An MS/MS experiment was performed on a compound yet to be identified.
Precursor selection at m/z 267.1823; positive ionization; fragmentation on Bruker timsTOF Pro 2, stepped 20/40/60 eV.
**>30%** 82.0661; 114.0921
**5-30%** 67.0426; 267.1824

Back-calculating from [M+H]+, 267.1823 - 1.0073 yields a neutral mass of 266.1750 Da.
7 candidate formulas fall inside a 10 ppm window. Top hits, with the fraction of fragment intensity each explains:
C10H23FN4O3 -1.5 ppm, 55%
C13H22N4O2 +2.8 ppm, 100%
C11H27N2O3P -3.4 ppm, 57%
C12H26O6 +7.8 ppm, 0%
C10H26N4O2S -9.9 ppm, 55%
C13H22N4O2 is favoured by the fragmentation data (+2.8 ppm; RDBE 5).
Fragment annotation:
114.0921 C6H12NO+, loss of C7H11N3O
82.0661 C5H8N+, loss of C8H15N3O2
67.0426 C4H5N+, loss of C9H18N3O2
Fragment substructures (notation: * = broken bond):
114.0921 *C1CC(OC)CN1C
82.0661 *C1CC(*)N(C)C1
Formula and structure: C13H22N4O2; COC1CC(C(=O)NCCn2cc(C)cn2)N(C)C1
